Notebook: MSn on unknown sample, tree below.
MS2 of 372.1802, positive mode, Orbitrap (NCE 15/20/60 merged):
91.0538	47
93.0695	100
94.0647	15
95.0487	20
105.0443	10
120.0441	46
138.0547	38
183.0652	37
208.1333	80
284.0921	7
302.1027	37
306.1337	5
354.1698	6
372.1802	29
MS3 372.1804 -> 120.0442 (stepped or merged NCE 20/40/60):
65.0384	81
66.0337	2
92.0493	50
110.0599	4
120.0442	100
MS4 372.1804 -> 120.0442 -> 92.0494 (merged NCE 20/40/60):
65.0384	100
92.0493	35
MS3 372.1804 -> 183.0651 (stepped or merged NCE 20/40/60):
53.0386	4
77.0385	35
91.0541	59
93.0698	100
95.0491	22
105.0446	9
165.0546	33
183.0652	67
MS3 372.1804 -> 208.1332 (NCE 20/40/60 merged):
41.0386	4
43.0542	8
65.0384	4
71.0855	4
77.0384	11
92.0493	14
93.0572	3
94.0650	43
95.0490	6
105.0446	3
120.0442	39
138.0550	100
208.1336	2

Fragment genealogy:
C21H26NO5+ -(C14H20O4)-> C7H6NO+ -(CO)-> C6H6N+
C21H26NO5+ -(C9H8O3)-> C12H18NO2+
Which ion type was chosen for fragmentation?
[M+H]+
What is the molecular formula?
C21H25NO5
In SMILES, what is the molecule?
CCCCCOC(=O)c1ccc(NC(=O)C2C3CC4OC(=O)C2C4C3)cc1
